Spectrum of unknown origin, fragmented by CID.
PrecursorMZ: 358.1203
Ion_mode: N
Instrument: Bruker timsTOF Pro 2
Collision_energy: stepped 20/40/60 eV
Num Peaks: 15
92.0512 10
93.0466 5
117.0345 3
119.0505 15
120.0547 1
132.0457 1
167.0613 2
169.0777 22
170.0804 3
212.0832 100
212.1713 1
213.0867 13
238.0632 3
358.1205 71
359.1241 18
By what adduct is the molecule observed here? [M-H]-. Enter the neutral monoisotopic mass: 359.1270. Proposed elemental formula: C21H17N3O3. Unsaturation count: 15. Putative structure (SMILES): O=C(Nc1ccncc1)c1cccc(NC(=O)C2Cc3ccccc3O2)c1.
